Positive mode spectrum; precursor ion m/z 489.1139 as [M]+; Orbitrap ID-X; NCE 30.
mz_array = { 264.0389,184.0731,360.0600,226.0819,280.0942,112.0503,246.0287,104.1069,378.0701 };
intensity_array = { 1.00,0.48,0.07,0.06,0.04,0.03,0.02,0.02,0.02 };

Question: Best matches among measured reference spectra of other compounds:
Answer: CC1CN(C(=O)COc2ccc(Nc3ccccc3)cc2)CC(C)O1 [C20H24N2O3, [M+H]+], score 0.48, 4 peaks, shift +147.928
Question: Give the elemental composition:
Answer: C14H27N4O11P2+
Question: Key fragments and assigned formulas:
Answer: 360.0600 C10H20NO9P2+, 264.0389 C5H16NO7P2+, 226.0819 C9H12N3O4+, 184.0731 C5H15NO4P+
Question: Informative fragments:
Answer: 184.0731 = phosphocholine head group
Question: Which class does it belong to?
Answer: Pyrimidine ribonucleotides
Question: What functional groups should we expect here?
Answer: alcohol; quaternary ammonium; phosphate; pyrimidine
Question: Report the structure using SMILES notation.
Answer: C[N+](C)(C)CCOP(=O)(O)OP(=O)(O)OCC1OC(n2ccc(N)nc2=O)C(O)C1O
Question: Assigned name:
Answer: CDP-choline
Question: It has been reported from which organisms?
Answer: Homo sapiens, Caenorhabditis elegans
